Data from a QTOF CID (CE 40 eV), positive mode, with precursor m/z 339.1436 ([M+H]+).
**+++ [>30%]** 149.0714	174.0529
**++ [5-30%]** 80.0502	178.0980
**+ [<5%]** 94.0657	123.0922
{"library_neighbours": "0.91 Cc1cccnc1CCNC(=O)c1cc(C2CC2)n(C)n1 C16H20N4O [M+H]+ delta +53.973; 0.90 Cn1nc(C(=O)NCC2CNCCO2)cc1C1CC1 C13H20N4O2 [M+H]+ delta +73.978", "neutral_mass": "338.1354", "candidate_formulas": "C16H17F3N4O (+2.6 ppm), C14H22N6S2 (+4.7 ppm), C15H21F3O5 (+6.6 ppm), C21H22O2S (+6.7 ppm), C13H18N6O5 (+7.3 ppm); 56 CHNOPSFCl formulas within 10 ppm", "formula": "C16H17F3N4O", "name": "5-cyclopropyl-1-methyl-N-{2-[4-(trifluoromethyl)pyridin-2-yl]ethyl}-1H-pyrazole-3-carboxamide", "smiles": "FC(F)(F)c1ccnc(CCNC(=O)c2cc(C3CC3)n(C)n2)c1"}
